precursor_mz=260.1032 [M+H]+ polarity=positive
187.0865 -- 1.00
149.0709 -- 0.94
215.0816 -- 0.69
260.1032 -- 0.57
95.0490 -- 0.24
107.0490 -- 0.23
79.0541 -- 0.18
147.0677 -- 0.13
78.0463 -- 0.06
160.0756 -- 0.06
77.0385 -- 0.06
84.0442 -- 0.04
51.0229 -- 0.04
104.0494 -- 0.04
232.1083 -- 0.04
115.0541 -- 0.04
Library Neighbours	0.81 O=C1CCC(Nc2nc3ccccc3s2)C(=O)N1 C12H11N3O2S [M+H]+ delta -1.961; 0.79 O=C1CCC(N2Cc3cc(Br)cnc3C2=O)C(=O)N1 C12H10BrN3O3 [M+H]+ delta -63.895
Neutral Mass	259.0957
Formula	C13H13N3O3
Fragments	215.0816 C12H11N2O2+; 187.0865 C11H11N2O+; 160.0756 C10H10NO+; 149.0709 C8H9N2O+; 104.0494 C7H6N+; 84.0442 C4H6NO+; 77.0385 C6H5+; 51.0229 C4H3+
Diagnostic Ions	77.0385 = phenyl
Smiles	Cc1ccc2oc(NC3CCC(=O)NC3=O)nc2c1
Instrument	Orbitrap ID-X, MSn scans merged into one pseudo-MS2
Collision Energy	stepped or merged NCE 20/30/40/60
